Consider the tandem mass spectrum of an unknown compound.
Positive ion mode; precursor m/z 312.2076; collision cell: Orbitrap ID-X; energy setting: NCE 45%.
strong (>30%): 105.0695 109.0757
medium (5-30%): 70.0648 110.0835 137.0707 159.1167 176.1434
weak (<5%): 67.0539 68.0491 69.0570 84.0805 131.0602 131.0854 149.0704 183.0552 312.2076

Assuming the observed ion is [M+H]+, M is 312.2076 - 1.0073 = 311.2003 Da.
Mass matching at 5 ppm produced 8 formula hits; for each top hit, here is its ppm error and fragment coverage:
C19H25N3O +1.8 ppm, 100%
C16H26FN3O2 -1.9 ppm, 98%
C17H30NO2P -3.5 ppm, 41%
Assigned: C19H25N3O; ppm error +1.8; rings + double bonds 9.
Major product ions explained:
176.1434 C12H18N+, loss of C7H8N2O
137.0707 C7H9N2O+, loss of C12H17N
109.0757 C6H9N2+, loss of C13H17NO
105.0695 C8H9+, loss of C11H17N3O
70.0648 C4H8N+, loss of C15H18N2O; pyrrolinium (proline/pyrrolidine immonium)
Annotated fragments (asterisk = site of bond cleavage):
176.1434 *N1CCCC1Cc1ccccc1C
137.0707 *C(=O)Cc1c(C)n[nH]c1C
109.0757 *Cc1c(C)n[nH]c1C
105.0695 *Cc1ccccc1C
Everything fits Cc1ccccc1CC1CCCN1C(=O)Cc1c(C)n[nH]c1C, a C19H25N3O molecule.
